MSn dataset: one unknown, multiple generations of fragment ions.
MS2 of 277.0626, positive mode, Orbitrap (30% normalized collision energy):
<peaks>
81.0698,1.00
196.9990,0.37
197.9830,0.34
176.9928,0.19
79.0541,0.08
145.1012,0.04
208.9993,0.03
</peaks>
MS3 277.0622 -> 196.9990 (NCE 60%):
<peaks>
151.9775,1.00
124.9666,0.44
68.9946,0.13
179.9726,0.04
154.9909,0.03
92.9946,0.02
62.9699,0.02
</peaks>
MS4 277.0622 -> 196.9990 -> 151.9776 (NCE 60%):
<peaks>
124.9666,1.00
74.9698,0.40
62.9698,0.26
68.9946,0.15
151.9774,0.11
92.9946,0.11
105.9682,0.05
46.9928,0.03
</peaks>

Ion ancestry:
C11H12F3N2OS+ -(C6H8)-> C5H4F3N2OS+ -(CH3NO)-> C4HF3NS+
By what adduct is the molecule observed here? [M+H-H2O]+
Assigned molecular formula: C11H13F3N2O2S
Canonical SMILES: O=C(NCC1(O)CCCC1)c1ncsc1C(F)(F)F
Can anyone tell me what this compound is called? N-[(1-hydroxycyclopentyl)methyl]-5-(trifluoromethyl)-1,3-thiazole-4-carboxamide
